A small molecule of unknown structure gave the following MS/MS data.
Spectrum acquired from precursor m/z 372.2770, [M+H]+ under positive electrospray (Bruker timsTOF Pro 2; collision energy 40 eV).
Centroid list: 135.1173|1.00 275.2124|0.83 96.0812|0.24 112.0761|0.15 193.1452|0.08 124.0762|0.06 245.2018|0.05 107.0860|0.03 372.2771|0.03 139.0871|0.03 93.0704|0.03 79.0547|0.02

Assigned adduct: [M+H]+. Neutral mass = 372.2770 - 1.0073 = 371.2697 Da.
Within 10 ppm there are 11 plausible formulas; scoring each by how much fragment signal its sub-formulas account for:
C18H34FN5O2 +0.2 ppm, 65%
C19H38N3O2P -1.2 ppm, 62%
C21H33N5O +3.3 ppm, 100%
C18H37N5OS -5.8 ppm, 65%
Formula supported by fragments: C21H33N5O, +3.3 ppm, RDBE 8.
Diagnostic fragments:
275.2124 C17H27N2O+, loss of C4H7N3
245.2018 C16H25N2+, loss of C5H9N3O
193.1452 C10H17N4+, loss of C11H17NO
135.1173 C10H15+, loss of C11H19N5O
124.0762 C7H10NO+, loss of C14H24N4
112.0761 C6H10NO+, loss of C15H24N4
107.0860 C8H11+, loss of C13H23N5O
96.0812 C6H10N+, loss of C15H24N4O
Which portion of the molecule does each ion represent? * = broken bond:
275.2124 *CC1CCCN1CC(=O)NC1C2CC3CC(C2)CC1C3
193.1452 *CN1CCCC1Cn1nc(C)nc1C
135.1173 *C1C2CC3CC(C2)CC1C3
124.0762 *CC1CCCN1CC(*)=O
Annotation: Cc1nc(C)n(CC2CCCN2CC(=O)NC2C3CC4CC(C3)CC2C4)n1, C21H33N5O
